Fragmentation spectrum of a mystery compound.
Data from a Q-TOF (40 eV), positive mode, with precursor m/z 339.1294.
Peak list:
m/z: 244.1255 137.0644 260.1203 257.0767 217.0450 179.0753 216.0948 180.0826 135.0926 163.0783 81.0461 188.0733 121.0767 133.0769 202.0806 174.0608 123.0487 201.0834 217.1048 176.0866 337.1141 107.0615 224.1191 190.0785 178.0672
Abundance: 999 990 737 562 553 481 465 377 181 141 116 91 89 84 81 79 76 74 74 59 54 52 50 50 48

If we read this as [M+H]+, the neutral should be 339.1294 - 1.0073 = 338.1221 Da.
Candidates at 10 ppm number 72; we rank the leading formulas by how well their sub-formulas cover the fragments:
C10H14F4N8O -1.6 ppm, 100%
C15H19FN4O2S +2.5 ppm, 100%
C20H16F2N2O -2.8 ppm, 100%
On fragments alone C15H19FN4O2S and C10H14F4N8O are a draw. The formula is C15H19FN4O2S (+2.5 ppm, RDBE 8).
Taking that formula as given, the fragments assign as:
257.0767 C11H14FN2O2S+, loss of C4H6N2
244.1255 C14H15FN3+, loss of CH5NO2S
217.0450 C8H10FN2O2S+, loss of C7H10N2
216.0948 C12H11FN3+, loss of C3H9NO2S
201.0834 C12H10FN2+, loss of C3H10N2O2S
176.0866 C11H11FN+, loss of C4H9N3O2S
Give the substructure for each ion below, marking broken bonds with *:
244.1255 *c1ccc(N2CCCC(c3ccn[nH]3)C2)c(F)c1
176.0866 *c1ccc(N2CCCC(*)C2)c(F)c1
The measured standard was 3-fluoro-N-methyl-4-[3-(1H-pyrazol-5-yl)piperidin-1-yl]benzene-1-sulfonamide (C15H19FN4O2S), SMILES c1c(S(=O)(=O)NC)ccc(N2CCCC(c3ccn[nH]3)C2)c1F.
